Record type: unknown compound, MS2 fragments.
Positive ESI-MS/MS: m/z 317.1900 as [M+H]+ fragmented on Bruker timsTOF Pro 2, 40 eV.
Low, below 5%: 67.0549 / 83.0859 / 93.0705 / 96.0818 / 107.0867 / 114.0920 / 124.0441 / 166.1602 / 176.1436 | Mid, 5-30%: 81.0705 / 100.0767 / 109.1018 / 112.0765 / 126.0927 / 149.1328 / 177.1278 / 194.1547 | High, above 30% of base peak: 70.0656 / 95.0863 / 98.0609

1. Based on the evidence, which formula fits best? C15H28N2O3S
2. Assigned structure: C1CCC(CC2CCCN2C(=O)NCCS(C)(=O)=O)CC1
